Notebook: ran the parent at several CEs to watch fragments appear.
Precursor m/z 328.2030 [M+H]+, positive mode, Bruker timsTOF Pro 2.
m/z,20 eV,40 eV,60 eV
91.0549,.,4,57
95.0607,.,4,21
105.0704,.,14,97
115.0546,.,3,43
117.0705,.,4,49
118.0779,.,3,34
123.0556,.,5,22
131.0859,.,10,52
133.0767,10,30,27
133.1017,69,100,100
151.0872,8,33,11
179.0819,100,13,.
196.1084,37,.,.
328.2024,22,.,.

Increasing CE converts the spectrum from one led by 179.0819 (C9H11N2O2+) to one led by 133.1017 (C10H13+).
FRAGMENTS	196.1084 C9H14N3O2+; 179.0819 C9H11N2O2+; 151.0872 C8H11N2O+; 133.1017 C10H13+; 133.0767 C8H9N2+; 131.0859 C10H11+; 123.0556 C6H7N2O+; 118.0779 C9H10+
FORMULA	C19H25N3O2
SMILES	Cc1cc(C)cc(C(C)NC(=O)c2cn(C)nc2C2CCOC2)c1
